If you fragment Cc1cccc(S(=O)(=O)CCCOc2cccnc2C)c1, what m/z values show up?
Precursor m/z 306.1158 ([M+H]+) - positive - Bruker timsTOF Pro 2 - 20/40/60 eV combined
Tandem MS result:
dominant, > 30 %: [91.0549 [C7H7+], 197.0644 [C10H13O2S+], 306.1165 [C16H20NO3S+]]
intermediate, 5–30 %: [139.0218 [C7H7OS+], 155.0167 [C7H7O2S+]]
minor, ≤ 5 %: [110.0606 [C6H8NO+], 111.0268 [C6H7S+]]
CCS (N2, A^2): 170.3
